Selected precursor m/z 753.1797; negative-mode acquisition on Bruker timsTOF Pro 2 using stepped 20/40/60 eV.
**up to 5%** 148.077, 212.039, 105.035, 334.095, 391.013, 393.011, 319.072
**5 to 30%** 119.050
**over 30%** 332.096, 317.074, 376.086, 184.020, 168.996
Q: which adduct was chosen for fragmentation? [2M-H]-. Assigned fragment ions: 376.086 C18H18NO6S-, 332.096 C17H18NO4S-, 168.996 C7H5O3S-, 119.050 C8H7O-. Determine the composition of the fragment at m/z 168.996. C7H5O3S-. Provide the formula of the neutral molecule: C18H19NO6S. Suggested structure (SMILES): COc1ccc(CC(=O)O)cc1S(=O)(=O)N1CCOc2cc(C)ccc21.
